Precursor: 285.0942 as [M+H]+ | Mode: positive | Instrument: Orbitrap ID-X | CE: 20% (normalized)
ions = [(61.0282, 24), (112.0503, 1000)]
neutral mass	284.0869
formula	C9H12N6O5
fragments	112.0503 C4H6N3O+
groups	alcohol, pyrimidine
name	4'-Azidocytidine
smiles	[N-]=[N+]=NC1(CO)OC(n2ccc(N)nc2=O)C(O)C1O
